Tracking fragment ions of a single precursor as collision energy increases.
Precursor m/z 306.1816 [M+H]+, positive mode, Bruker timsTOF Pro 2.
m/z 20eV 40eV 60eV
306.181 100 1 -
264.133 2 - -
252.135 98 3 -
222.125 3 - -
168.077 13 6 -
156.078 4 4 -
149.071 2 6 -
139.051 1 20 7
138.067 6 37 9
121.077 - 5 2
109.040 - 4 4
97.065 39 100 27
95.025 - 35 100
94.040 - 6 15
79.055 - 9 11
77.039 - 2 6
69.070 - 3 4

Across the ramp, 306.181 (C16H24N3O3+) is the base peak at the low end and 95.025 (C4H3N2O+) at the high end.
1. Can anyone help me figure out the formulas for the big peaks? 252.135 C12H18N3O3+, 168.077 C7H10N3O2+, 138.067 C6H8N3O+, 97.065 C6H9O+, 95.025 C4H3N2O+, 94.040 C4H4N3+, 79.055 C6H7+
2. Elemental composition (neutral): C16H23N3O3
3. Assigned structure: O=C(c1ccnn1C1CCC1)N1CCOC2(CCCOC2)C1
